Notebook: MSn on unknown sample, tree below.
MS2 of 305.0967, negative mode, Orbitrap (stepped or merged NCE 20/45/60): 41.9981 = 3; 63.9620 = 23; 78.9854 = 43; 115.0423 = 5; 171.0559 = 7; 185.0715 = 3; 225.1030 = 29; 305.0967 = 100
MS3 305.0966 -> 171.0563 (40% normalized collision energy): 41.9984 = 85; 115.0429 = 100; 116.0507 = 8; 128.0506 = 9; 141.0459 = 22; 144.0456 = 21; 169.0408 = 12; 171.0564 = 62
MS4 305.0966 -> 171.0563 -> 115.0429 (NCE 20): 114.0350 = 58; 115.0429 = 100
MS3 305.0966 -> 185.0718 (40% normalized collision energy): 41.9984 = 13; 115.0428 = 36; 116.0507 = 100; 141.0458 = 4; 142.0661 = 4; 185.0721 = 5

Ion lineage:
C15H17N2O3S- -(C5H10O2S)-> C10H7N2O- -(C2H2NO)-> C8H5N-
C15H17N2O3S- -(C4H8O2S)-> C11H9N2O-
Q: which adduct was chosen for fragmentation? [M-H]-
MolecularFormula: C15H18N2O3S
What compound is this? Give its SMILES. O=S(C)(=O)C1CCCN(C(=O)c2ccc3cc[nH]c3c2)C1
